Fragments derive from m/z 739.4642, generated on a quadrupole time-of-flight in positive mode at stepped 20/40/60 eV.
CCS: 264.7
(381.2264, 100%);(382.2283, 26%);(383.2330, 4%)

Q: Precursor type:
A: [2M+Na]+
Q: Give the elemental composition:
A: C20H30N4O2
